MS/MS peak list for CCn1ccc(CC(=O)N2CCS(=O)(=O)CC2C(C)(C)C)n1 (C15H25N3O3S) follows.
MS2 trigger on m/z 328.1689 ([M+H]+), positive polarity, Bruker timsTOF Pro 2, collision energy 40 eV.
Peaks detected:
big peaks (>30%): [109.077]
mid-size peaks (5-30%): [81.046	137.072]
small peaks (<5%): [192.106]
